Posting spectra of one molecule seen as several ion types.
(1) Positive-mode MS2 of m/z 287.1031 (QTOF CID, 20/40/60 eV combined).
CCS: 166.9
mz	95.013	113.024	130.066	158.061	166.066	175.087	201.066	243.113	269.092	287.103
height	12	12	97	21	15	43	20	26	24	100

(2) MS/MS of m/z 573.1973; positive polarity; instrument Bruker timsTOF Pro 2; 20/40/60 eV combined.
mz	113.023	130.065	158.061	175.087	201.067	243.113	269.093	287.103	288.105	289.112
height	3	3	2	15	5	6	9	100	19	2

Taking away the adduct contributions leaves 286.0958 from 287.1031 as [M+H]+, 286.0950 from 573.1973 as [2M+H]+.
Question: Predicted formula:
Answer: C15H14N2O4
Question: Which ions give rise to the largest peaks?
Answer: from the [2M+H]+ precursor, 287.103 C15H15N2O4+; 269.093 C15H13N2O3+; 243.113 C14H15N2O2+; 201.067 C11H9N2O2+; 175.087 C10H11N2O+
Question: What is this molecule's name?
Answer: 1-{[(2-oxo-1,2-dihydroquinolin-4-yl)methyl]carbamoyl}cyclopropane-1-carboxylic acid
Question: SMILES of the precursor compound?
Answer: O=C(O)C1(C(=O)NCc2cc(=O)[nH]c3ccccc23)CC1
